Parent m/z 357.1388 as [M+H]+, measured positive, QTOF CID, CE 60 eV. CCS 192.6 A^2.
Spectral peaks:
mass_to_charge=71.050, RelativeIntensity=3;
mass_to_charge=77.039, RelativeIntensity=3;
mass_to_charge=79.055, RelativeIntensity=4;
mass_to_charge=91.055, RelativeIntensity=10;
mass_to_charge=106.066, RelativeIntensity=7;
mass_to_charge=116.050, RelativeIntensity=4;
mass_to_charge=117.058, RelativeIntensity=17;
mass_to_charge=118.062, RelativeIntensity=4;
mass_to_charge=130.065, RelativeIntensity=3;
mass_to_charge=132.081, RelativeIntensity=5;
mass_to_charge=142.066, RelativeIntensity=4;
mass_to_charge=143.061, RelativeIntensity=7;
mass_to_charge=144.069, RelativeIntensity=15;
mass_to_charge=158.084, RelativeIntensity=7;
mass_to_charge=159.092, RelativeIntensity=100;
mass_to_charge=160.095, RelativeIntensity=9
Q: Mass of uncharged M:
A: 356.1307
Q: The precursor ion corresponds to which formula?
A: C18H21N4O2S+
Q: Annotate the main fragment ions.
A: 159.092 C10H11N2+; 158.084 C10H10N2+; 144.069 C9H8N2+
Q: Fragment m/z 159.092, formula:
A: C10H11N2+
Q: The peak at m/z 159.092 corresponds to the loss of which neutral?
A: C8H10N2O2S
Q: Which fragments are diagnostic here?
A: 77.039 = phenyl
Q: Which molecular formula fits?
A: C18H20N4O2S
Q: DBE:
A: 11
Q: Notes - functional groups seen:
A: amide; benzene ring; imidazole; thiazole
Q: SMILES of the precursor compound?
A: Cc1ccc2c(c1)nc(CNC(=O)c1csc(C3CCCO3)n1)n2C
